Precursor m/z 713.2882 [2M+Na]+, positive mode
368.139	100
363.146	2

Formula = C18H20FN3O3
Instrument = Bruker timsTOF Pro 2
Collision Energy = 40 eV
Ccs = 257.4
